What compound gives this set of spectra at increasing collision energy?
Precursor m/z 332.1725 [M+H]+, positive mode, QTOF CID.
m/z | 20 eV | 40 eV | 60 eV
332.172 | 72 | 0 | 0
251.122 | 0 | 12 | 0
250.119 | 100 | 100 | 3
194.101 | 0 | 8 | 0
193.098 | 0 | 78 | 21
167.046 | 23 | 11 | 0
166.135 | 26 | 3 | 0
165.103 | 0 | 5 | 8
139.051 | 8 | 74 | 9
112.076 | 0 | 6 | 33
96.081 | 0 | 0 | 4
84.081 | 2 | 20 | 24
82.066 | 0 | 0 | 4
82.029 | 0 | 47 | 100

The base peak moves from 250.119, C12H16N3O3+, at the lowest energy to 82.029, C4H4NO+, at the highest.
fragments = 250.119 C12H16N3O3+; 167.046 C7H7N2O3+; 166.135 C9H16N3+; 139.051 C6H7N2O2+; 112.076 C6H10NO+; 84.081 C5H10N+; 82.029 C4H4NO+
formula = C16H21N5O3
smiles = Cc1cnn(CC2CCCN2C(=O)Cn2ccc(=O)n(C)c2=O)c1
